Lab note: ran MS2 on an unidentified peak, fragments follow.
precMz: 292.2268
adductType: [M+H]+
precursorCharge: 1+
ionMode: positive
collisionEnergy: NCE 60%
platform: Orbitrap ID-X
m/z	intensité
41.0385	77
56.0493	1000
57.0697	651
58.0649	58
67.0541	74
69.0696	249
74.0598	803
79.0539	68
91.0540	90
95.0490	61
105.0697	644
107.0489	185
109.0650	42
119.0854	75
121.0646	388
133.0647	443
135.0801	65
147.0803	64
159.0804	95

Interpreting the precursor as [M+H]+ gives M = 292.2268 - 1.0073, i.e. 291.2195 Da.
Exam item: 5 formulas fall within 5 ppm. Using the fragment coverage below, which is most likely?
C18H29NO2 -1.0 ppm, 98%
C11H26FN7O +4.2 ppm, 57%
C15H30FNO3 -5.0 ppm, 55%
On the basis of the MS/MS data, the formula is C18H29NO2 (-1.0 ppm; 5 rings and double bonds).
Assigned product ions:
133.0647 C9H9O+, loss of C9H21NO
121.0646 C8H9O+, loss of C10H21NO
105.0697 C8H9+, loss of C10H21NO2
74.0598 C3H8NO+, loss of C15H22O
69.0696 C5H9+, loss of C13H21NO2
57.0697 C4H9+, loss of C14H21NO2; butyl cation
56.0493 C3H6N+, loss of C15H24O2
Bond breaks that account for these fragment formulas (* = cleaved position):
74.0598 *CC(O)CN*
69.0696 *C1CCCC1
57.0697 *C(C)(C)C
The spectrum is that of penbutolol, C18H29NO2, SMILES CC(C)(C)NCC(O)COc1ccccc1C1CCCC1.
Predicted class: Benzenoids > Phenol ethers
